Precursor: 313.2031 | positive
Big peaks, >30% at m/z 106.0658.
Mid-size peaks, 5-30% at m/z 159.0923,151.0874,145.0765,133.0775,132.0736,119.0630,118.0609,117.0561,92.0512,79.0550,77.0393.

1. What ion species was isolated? [M+H]+
2. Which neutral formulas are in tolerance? C18H24N4O (+2.6 ppm), C16H29N2O2P (-2.7 ppm), C18H32S2 (+4.1 ppm), C13H30FN2O3P (-6.4 ppm), C15H30F2O2S (+7.6 ppm); 19 CHNOPSFCl formulas within 10 ppm
3. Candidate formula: C18H24N4O
4. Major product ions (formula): 106.0658 C7H8N+, 79.0550 C6H7+, 77.0393 C6H5+
5. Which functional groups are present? methoxy; tertiary amine; pyridine; piperidine; pyrimidine
6. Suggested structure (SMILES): COCc1nccc(C2CCCN(Cc3ncccc3C)C2)n1
7. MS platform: Bruker timsTOF Pro 2
8. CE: 60 eV
9. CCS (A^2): 170.5
